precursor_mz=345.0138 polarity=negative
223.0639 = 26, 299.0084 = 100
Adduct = [M+HCOO]-
Formula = C12H13ClN2OS2
Precursor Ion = C13H14ClN2O3S2-
Smiles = O=C(CCSC1=NCCS1)Nc1ccc(Cl)cc1
Name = N-(4-chlorophenyl)-3-(4,5-dihydro-1,3-thiazol-2-ylsulfanyl)propanamide
Instrument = Orbitrap ID-X
Collision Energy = 15% (normalized)
